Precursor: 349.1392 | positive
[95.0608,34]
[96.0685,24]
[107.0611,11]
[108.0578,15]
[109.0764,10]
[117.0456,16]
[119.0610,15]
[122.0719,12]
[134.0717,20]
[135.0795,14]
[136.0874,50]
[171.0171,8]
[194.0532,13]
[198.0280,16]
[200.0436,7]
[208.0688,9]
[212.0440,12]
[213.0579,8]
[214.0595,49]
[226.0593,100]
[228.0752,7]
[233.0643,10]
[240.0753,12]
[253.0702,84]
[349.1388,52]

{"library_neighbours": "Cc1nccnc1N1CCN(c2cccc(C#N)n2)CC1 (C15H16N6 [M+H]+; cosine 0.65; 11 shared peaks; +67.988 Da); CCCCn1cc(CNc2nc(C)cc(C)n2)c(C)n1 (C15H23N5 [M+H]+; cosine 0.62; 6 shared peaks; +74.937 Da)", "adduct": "[M+H]+", "neutral_mass": "348.1310", "candidate_formulas": "C16H26FO3PS (-1.5 ppm), C16H15F3N6 (+2.6 ppm), C20H22ClFO2 (+7.7 ppm); 83 CHNOPSFCl formulas within 10 ppm", "formula": "C16H15F3N6", "fragments": "253.0702 C11H8F3N4+; 226.0593 C10H7F3N3+; 214.0595 C9H7F3N3+; 198.0280 C8H3F3N3+; 136.0874 C7H10N3+; 134.0717 C7H8N3+; 117.0456 C7H5N2+; 95.0608 C5H7N2+", "smiles": "C1CN(c2nc(C(F)(F)F)ccc2C#N)CCN1c1ccc(N)nc1", "instrument": "Bruker timsTOF Pro 2", "collision_energy": "40 eV", "ccs": "186.5"}
